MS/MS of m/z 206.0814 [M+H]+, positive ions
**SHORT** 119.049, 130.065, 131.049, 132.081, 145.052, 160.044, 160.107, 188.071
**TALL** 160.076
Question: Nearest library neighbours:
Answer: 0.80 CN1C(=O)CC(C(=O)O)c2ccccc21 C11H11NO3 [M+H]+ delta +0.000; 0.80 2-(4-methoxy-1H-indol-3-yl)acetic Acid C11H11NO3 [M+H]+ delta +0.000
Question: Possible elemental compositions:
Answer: C11H11NO3 (+1.1 ppm), C9H13F2NS (+2.2 ppm), C8H12FNO4 (-4.4 ppm)
Question: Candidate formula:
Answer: C11H11NO3
Question: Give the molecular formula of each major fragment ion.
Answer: 160.076 C10H10NO+; 132.081 C9H10N+; 130.065 C9H8N+
Question: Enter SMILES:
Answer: O=C(O)CN1CCc2ccccc2C1=O
Question: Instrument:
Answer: Orbitrap ID-X
Question: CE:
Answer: NCE 30%
